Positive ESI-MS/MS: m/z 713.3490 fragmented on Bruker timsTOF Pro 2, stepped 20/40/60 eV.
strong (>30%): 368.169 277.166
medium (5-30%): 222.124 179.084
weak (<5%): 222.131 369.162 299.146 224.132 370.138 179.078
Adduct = [2M+Na]+
Formula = C17H23N5O3
Precursor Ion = C34H46N10NaO6+
Smiles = CC1Cc2c(C(=O)N3CCN(Cc4ccon4)CC3)n[nH]c2C(C)O1
